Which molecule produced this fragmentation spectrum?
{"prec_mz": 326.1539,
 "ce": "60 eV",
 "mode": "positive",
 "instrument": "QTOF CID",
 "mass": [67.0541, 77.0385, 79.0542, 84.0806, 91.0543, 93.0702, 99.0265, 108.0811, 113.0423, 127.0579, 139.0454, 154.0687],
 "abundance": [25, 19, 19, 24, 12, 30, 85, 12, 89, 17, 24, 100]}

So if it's [M+H]+, the molecule itself is 326.1539 - 1.0073 = 325.1466 Da.
Got 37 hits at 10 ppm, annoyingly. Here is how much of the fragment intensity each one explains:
C15H23N3O3S +1.9 ppm, 100%
C13H20FN7S -5.7 ppm, 100%
C15H23F4NS -6.5 ppm, 100%
On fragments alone C15H23N3O3S and C13H20FN7S are a draw. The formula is C15H23N3O3S (+1.9 ppm, RDBE 6).
Diagnostic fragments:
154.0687 C8H12NS+, loss of C7H12N2O3
139.0454 C7H9NS+, loss of C8H15N2O3
84.0806 C5H10N+, loss of C10H14N2O3S; tetrahydropyridinium (piperidine type)
77.0385 C6H5+, loss of C9H19N3O3S
67.0541 C5H7+, loss of C10H17N3O3S
These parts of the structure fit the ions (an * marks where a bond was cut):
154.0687 *Cc1nc(C(C)(C)C)cs1
139.0454 *c1nc(C(C)(C)C)cs1
84.0806 *C1CCN(*)CC1
All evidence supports C15H23N3O3S with the connectivity CC(C)(C)c1csc(CNC(=O)N2CCC(C(=O)O)CC2)n1.
